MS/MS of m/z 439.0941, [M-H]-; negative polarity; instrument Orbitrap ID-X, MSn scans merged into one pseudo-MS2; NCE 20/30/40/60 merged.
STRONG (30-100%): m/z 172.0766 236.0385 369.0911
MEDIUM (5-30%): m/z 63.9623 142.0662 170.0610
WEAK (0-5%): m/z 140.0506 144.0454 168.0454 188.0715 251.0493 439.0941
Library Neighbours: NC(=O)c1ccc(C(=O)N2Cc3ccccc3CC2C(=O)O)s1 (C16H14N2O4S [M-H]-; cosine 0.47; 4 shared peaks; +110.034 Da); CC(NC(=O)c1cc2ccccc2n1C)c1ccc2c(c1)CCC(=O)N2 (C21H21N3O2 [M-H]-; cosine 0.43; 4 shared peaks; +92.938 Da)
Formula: C20H19F3N2O4S
Smiles: O=C1CCc2cc(S(=O)(=O)NCC(O)(c3ccccc3)C(F)(F)F)cc3c2N1CC3
